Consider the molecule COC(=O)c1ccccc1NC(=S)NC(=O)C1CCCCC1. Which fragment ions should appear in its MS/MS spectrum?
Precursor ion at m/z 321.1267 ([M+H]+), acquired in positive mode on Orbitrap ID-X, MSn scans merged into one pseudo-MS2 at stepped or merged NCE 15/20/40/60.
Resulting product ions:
strong (>30%): 65.0385 [C5H5+] 83.0853 [C6H11+] 92.0494 [C6H6N+] 120.0443 [C7H6NO+] 128.1069 [C7H14NO+] 152.0706 [C8H10NO2+]
medium (5-30%): 55.0540 [C4H7+] 162.0008 [C8H4NOS+]
